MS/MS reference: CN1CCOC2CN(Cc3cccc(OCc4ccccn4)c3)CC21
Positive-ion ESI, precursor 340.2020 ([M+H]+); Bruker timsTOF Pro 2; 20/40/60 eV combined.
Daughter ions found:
92.0502(0.16)
112.0761(0.07)
154.0658(0.10)
155.0729(0.05)
168.0813(0.08)
170.0970(0.30)
180.0817(0.09)
181.0855(0.05)
183.0685(0.11)
196.0763(0.13)
198.0919(0.87)
340.2029(1.00)
